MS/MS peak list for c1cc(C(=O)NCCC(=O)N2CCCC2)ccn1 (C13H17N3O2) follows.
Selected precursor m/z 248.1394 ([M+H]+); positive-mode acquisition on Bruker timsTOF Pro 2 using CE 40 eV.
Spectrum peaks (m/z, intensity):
135.056:100
79.042:37
106.029:26
107.037:20
126.092:15
123.056:13
72.081:10
78.034:7
98.060:5
